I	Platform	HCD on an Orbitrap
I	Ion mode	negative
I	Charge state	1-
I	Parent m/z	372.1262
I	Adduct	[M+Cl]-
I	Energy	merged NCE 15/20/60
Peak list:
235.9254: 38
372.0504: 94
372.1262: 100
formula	C17H24ClN3O2
